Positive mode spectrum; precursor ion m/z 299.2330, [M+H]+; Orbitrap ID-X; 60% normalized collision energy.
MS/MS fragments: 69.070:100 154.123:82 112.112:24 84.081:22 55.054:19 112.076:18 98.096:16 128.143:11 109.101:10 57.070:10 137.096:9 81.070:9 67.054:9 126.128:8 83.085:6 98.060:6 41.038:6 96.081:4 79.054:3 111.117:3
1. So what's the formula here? C16H30N2O3
2. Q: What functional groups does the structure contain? alcohol; urea
3. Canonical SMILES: CC1(C)CCCN(C(=O)NCCC2(O)CCOCC2)CC1
